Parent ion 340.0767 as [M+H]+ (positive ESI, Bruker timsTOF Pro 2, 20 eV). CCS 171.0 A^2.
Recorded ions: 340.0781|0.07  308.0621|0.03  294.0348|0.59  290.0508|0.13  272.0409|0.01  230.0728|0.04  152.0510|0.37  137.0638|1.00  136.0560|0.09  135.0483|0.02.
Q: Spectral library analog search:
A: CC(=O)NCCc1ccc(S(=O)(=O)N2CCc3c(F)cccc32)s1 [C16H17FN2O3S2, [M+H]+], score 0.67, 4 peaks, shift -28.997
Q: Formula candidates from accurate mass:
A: C14H14FN3O4S (+1.5 ppm), C20H9F4N (+6.8 ppm), C10H7F6N7 (+8.0 ppm); 93 CHNOPSFCl formulas within 10 ppm
Q: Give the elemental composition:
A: C14H14FN3O4S
Q: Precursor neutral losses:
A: C2H6O (ethanol) to 294.0348
Q: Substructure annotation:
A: ester, aniline nitrogen, sulfonamide, benzene ring, pyrazole, aryl fluoride
Q: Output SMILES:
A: CCOC(=O)c1cn[nH]c1S(=O)(=O)N1CCc2c(F)cccc21
